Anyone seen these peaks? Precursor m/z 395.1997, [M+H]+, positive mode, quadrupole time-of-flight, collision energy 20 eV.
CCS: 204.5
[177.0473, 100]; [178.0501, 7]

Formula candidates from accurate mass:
C21H23FN6O (+1.7 ppm), C28H26O2 (-2.2 ppm), C12H29ClF2N6O4 (+4.4 ppm), C18H35O5PS (-4.7 ppm); 85 CHNOPSFCl formulas within 10 ppm
Formula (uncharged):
C21H23FN6O
Molecular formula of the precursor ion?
C21H24FN6O+
How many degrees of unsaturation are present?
13
Enter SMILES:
CCC1CN(c2ccccc2)CCN1C(=O)c1ccc(-n2nnnc2C)cc1F
